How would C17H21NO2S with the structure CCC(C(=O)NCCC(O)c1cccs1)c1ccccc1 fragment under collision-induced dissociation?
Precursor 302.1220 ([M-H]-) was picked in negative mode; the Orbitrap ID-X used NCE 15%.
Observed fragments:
STRONG (30-100%): m/z 41.9982 [CNO-], 162.0926 [C10H12NO-]
MEDIUM (5-30%): m/z 82.9960 [C4H3S-], 218.1191 [C13H16NO2-], 302.1239 [C17H20NO2S-]
